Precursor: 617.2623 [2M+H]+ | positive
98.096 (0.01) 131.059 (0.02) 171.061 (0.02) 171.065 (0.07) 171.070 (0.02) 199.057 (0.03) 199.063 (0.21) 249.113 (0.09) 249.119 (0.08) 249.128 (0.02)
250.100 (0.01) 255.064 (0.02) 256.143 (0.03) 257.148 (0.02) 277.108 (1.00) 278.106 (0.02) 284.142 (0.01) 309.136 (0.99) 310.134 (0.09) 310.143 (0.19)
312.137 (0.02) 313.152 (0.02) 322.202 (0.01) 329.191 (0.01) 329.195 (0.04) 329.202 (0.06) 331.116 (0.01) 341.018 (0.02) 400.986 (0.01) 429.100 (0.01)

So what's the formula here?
C17H16N4O2
Main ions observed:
309.136 C17H17N4O2+, 277.108 C16H13N4O+, 199.063 C10H7N4O+
Resolved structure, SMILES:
COC(C(=O)Nc1cccc(-c2nnc[nH]2)c1)c1ccccc1
Which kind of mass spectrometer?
Bruker timsTOF Pro 2
CE:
20/40/60 eV combined
CCS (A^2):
240.0
